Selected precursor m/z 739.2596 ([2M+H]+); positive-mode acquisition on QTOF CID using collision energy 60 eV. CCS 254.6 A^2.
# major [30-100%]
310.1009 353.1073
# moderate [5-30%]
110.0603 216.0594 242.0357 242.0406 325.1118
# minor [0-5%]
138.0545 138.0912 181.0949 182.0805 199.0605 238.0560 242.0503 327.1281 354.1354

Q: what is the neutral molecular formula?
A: C17H21ClFN3O3
Q: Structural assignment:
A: NC(=O)N1CCC(C(=O)N2CCOC(c3ccc(F)c(Cl)c3)C2)CC1
Q: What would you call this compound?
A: 4-[2-(3-chloro-4-fluorophenyl)morpholine-4-carbonyl]piperidine-1-carboxamide
